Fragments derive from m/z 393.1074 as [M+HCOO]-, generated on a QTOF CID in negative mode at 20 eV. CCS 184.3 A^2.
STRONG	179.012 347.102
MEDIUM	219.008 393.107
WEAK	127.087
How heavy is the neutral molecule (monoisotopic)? 348.1097. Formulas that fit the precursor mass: C20H19ClF2O (-0.1 ppm), C13H13FN8O3 (-0.8 ppm), C15H16F4N2O3 (-1.5 ppm), C23H18ClF (+3.1 ppm), C15H22ClFN2O2S (+5.0 ppm); 99 CHNOPSFCl formulas within 10 ppm. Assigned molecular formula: C15H16F4N2O3. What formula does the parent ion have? C16H17F4N2O5-. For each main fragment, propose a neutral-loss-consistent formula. 347.102 C15H15F4N2O3-, 219.008 C9H3F4O2-, 179.012 C7H3F4O-. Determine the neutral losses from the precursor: CH2O2 (formic acid from the adduct) to 347.102. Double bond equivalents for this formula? 7. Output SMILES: NC(=O)C1CCCN(C(=O)COc2ccc(F)c(C(F)(F)F)c2)C1.
